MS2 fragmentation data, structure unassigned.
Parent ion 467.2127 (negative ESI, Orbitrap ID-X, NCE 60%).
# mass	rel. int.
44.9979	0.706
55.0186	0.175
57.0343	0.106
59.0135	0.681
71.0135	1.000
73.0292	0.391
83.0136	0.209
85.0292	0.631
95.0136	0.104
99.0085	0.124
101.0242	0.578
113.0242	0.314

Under [M+HCOO]-, neutral M equals 467.2127 - 44.9982 = 422.2145 Da.
Considering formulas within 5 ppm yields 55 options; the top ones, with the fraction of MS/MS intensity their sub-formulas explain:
C25H36Cl2O +0.4 ppm, 100%
C24H36ClO2P +0.8 ppm, 100%
C16H26N10O4 +1.5 ppm, 100%
C19H34O10 -1.7 ppm, 100%
Parsimony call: C19H34O10 (-1.7 ppm, RDBE 3) beats C25H36Cl2O, which covers the fragments equally but needs more heteroatom kinds.
Explaining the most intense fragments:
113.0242 C5H5O3-, loss of C15H30O9; hexuronic-acid or hexose ring fragment
101.0242 C4H5O3-, loss of C16H30O9
85.0292 C4H5O2-, loss of C16H30O10
83.0136 C4H3O2-, loss of C16H32O10
73.0292 C3H5O2-, loss of C17H30O10
71.0135 C3H3O2-, loss of C17H32O10
59.0135 C2H3O2-, loss of C18H32O10; acetate or sugar cross-ring ion
55.0186 C3H3O-, loss of C17H32O11
44.9979 CHO2-, loss of C19H34O10
Fragment-to-structure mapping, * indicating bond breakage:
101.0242 *CC(O)C(O)C(*)O
73.0292 *CC(O)C(*)O
71.0135 *CC(O)C(*)O
55.0186 *OC(*)C=C
Assign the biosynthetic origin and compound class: Fatty acids; Fatty acyl glycosides
Literature-reported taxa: Sedum sarmentosum, Trifolium subterraneum, Trifolium resupinatum, among others
The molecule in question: 1-Octen-3-yl primeveroside (C19H34O10), SMILES C=CC(CCCCC)OC1OC(COC2OCC(O)C(O)C2O)C(O)C(O)C1O.
